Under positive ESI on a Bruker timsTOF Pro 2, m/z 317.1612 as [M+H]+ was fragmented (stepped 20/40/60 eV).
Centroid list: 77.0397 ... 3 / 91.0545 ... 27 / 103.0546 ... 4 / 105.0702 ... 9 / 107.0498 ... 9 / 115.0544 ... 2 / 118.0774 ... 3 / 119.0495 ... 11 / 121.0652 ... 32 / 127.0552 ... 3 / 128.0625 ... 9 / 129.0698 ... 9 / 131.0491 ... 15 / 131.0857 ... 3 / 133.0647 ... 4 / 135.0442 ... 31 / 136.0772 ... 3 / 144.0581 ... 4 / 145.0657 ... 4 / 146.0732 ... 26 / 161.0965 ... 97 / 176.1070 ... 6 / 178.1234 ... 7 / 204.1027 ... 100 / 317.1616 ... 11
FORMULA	C16H20N4O3
SMILES	COc1ccc(C2CCN(C(=O)NCc3nonc3C)C2)cc1
